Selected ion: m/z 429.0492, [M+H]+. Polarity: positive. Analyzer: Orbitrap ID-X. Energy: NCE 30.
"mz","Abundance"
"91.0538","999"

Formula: C21H17ClN2O2S2
Groups: ketone, thioether, benzene ring, pyrimidine, aryl chloride
Smiles: O=C(CSc1nc2c(c(=O)n1Cc1ccccc1)SCC2)c1ccc(Cl)cc1
